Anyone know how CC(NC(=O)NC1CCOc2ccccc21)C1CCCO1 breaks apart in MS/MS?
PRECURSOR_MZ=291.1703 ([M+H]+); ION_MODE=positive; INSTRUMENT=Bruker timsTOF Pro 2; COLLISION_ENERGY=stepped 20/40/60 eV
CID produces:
```text
m/z: 77.039 | I: 0.13 <C6H5+>
m/z: 79.054 | I: 0.10 <C6H7+>
m/z: 81.070 | I: 0.04 <C6H9+>
m/z: 98.097 | I: 0.02 <C6H12N+>
m/z: 99.081 | I: 0.48 <C6H11O+>
m/z: 103.055 | I: 0.09 <C8H7+>
m/z: 105.070 | I: 0.51 <C8H9+>
m/z: 116.107 | I: 1.00 <C6H14NO+>
m/z: 133.065 | I: 0.64 <C9H9O+>
m/z: 159.113 | I: 0.08 <C7H15N2O2+>
m/z: 291.171 | I: 0.05 <C16H23N2O3+>
```
